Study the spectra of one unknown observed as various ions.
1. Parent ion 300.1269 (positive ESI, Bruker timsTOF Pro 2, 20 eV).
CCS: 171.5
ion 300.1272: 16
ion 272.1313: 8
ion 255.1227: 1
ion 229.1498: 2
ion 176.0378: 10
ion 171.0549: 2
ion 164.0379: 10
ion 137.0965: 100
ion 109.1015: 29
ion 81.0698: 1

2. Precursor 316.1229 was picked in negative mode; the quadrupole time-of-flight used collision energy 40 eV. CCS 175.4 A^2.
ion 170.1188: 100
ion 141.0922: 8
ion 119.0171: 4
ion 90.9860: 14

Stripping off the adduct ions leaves 317.1302 from 300.1269 as [M+H-H2O]+; 317.1302 from 316.1229 as [M-H]-.
formula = C14H23NO5S
fragments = from the [M-H]- precursor, 170.1188 C9H16NO2-, 141.0922 C8H13O2-, 119.0171 C4H7O2S-, 90.9860 C2H3O2S-
smiles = C1CCS(=O)(=O)C1C(=O)NCC(C(=O)O)C1CCCCC1
name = 2-cyclohexyl-3-[(1,1-dioxo-1lambda6-thiolan-2-yl)formamido]propanoic acid
